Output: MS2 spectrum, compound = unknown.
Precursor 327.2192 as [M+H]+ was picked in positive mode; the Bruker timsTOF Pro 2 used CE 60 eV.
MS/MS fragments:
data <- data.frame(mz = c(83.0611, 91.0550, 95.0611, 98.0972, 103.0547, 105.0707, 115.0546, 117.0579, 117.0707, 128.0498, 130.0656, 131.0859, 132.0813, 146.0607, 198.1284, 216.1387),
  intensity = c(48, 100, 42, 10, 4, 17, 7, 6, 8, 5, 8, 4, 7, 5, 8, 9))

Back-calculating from [M+H]+, 327.2192 - 1.0073 yields a neutral mass of 326.2119 Da.
With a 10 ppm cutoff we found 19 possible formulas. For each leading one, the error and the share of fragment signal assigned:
C16H27FN4O2 +0.4 ppm, 86%
C19H26N4O +3.9 ppm, 100%
C12H23FN10 +8.6 ppm, 97%
m/z 146.0607 unexplained by C12H23FN10; explained by C19H26N4O as C9H8NO+.
Most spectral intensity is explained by C19H26N4O; it sits at +3.9 ppm with RDBE 9.
Annotated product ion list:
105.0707 C8H9+, loss of C11H18N4O
98.0972 C6H12N+, loss of C13H15N3O
95.0611 C5H7N2+, loss of C14H20N2O
91.0550 C7H7+, loss of C12H20N4O; benzyl/tropylium
83.0611 C4H7N2+, loss of C15H20N2O
Conclusion: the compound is c1cccc(C2CN(C(=O)NCc3c[nH]nc3C)CCC2(C)C)c1, formula C19H26N4O.
